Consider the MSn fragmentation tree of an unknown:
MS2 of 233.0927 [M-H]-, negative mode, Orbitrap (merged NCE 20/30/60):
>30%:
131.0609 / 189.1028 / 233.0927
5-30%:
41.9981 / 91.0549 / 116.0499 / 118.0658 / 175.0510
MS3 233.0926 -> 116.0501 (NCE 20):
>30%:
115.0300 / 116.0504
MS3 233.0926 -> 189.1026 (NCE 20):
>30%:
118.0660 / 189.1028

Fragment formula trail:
C12H13N2O3- -(C4H7NO3)-> C8H6N-
C12H13N2O3- -(CO2)-> C11H13N2O-
- Elemental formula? C12H14N2O3
- What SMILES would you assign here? O=C(O)CN1CCC(c2ccccc2)NC1=O
